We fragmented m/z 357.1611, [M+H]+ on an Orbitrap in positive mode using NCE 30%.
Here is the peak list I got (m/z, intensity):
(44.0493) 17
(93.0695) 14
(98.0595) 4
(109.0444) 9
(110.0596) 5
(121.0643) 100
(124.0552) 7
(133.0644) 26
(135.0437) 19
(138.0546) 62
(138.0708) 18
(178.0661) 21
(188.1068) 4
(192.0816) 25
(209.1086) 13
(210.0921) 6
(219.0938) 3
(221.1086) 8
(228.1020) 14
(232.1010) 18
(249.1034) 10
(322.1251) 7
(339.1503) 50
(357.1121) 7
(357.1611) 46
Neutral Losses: H2O (water) to 339.1503
Formula: C20H21FN2O3
Smiles: C1(CNC(=O)COc2ccc(C)cc2)CC(=O)N(c2ccc(F)cc2)C1
